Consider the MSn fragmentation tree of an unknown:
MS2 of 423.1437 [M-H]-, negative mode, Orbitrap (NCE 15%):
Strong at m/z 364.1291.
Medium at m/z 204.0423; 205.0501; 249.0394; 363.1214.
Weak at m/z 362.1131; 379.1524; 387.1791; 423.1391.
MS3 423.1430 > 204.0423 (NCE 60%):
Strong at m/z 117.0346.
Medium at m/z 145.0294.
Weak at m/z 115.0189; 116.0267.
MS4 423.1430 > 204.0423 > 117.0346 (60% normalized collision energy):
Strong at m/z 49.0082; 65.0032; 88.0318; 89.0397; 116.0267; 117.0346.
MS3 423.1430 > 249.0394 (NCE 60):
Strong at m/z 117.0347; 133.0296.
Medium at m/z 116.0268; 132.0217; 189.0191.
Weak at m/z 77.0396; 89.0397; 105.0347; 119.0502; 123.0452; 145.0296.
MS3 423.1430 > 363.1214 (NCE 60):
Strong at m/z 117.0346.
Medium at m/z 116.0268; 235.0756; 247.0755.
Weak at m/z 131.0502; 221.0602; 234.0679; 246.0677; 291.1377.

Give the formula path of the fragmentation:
C24H23O7- -(C13H15O3)-> C11H8O4- -(C3H3O3)-> C8H5O-
C24H23O7- -(C12H14O)-> C12H9O6-
C24H23O7- -(C2H4O2)-> C22H19O5-
1. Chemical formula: C24H24O7
2. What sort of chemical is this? Fatty Acyls / Fatty acid esters
3. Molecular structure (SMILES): O1C(=O)C(O)=C(c2ccc(O)cc2)C1(Cc1ccc(O)c(CC=C(C)C)c1)C(=O)OC
4. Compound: butyrolactone i
